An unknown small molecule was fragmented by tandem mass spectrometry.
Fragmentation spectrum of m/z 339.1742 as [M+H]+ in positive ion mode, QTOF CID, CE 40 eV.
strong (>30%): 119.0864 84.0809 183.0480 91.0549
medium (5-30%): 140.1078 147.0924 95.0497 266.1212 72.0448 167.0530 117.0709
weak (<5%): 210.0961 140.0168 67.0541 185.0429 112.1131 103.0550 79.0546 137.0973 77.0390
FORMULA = C17H26N2O3S
SMILES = c1cc(C(C)C)ccc1S(=O)(=O)NC1(C(=O)NCC)CCCC1
